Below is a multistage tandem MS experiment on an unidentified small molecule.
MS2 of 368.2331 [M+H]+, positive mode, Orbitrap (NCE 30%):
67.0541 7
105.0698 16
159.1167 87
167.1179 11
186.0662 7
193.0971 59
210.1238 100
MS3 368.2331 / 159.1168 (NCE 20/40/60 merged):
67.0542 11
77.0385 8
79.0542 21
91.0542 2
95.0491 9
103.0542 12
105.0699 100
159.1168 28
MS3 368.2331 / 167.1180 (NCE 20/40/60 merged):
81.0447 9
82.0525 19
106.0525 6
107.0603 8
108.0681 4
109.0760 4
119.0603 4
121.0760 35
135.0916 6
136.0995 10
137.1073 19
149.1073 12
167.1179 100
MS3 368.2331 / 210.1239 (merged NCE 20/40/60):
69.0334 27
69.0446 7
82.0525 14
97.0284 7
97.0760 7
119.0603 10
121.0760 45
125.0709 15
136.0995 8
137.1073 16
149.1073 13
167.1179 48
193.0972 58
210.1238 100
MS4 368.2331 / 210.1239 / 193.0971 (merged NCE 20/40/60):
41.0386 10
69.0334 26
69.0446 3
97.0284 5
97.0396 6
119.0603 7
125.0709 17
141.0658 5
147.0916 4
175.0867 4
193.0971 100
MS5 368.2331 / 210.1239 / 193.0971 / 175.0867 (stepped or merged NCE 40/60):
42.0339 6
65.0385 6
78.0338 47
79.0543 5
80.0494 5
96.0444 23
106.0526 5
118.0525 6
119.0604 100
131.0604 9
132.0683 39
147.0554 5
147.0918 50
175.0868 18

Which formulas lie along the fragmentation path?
C22H30N3O2+, minus C10H15N3O2 gives C12H15+
C22H30N3O2+, minus C13H15NO gives C9H15N2O+
C22H30N3O2+, minus C12H14 gives C10H16N3O2+, minus H3N gives C10H13N2O2+, minus H2O gives C10H11N2O+
Top-ranked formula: C22H29N3O2. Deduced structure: CCn1ccnc1C1OCCC1C(=O)NC1(c2cccc(C)c2)CCCC1.
